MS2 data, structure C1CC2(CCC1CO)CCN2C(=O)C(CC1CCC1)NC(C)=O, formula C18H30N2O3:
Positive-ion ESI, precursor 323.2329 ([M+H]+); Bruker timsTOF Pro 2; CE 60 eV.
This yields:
77.040:16[C6H5+] 79.055:26[C6H7+] 81.071:30[C6H9+] 91.055:10[C7H7+] 93.071:12[C7H9+] 95.086:6[C7H11+] 98.097:100[C6H12N+]
Collision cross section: 182.3
